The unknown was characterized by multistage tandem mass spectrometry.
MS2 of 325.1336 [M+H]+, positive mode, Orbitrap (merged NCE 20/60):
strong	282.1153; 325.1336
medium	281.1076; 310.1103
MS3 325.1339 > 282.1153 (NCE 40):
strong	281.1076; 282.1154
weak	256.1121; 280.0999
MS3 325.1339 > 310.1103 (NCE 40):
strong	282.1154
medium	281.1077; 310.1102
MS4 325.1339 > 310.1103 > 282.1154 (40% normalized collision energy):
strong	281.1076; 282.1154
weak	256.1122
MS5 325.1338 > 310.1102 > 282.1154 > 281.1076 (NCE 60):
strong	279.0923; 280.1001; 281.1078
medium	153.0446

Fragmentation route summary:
C22H17N2O+ -(C2H3O)-> C20H14N2+
C22H17N2O+ -(CH3)-> C21H14N2O+ -(CO)-> C20H14N2+ -(H)-> C20H13N2+
Question: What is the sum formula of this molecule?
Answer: C22H16N2O
Question: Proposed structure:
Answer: COc1ccc2[nH]c3c(-c4cccc5ccccc45)nccc3c2c1
